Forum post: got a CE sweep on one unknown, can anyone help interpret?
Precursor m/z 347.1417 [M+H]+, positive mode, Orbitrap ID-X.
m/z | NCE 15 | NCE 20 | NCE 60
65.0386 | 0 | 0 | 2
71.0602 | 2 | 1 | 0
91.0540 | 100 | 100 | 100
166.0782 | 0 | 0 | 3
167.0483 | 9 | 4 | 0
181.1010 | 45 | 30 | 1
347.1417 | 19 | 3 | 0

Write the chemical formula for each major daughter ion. 91.0540 C7H7+. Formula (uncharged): C18H22N2O3S. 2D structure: CN(Cc1ccccc1)C(=O)CN(Cc1ccccc1)S(C)(=O)=O.
